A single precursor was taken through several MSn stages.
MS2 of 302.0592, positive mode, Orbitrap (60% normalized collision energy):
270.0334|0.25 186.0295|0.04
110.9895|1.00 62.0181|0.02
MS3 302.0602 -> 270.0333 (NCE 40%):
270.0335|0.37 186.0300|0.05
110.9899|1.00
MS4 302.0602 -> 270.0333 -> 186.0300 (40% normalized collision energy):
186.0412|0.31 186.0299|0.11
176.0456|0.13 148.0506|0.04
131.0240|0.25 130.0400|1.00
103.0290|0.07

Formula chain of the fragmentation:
C14H12N3O3S+ -(CH4O)-> C13H8N3O2S+ -(C4H4S)-> C9H4N3O2+
{"adduct": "[M+H]+", "formula": "C14H11N3O3S", "class": "Organoheterocyclic compounds / Benzimidazoles", "smiles": "COC(=O)Nc1nc2ccc(C(=O)c3cccs3)cc2[nH]1", "name": "nocodazole"}
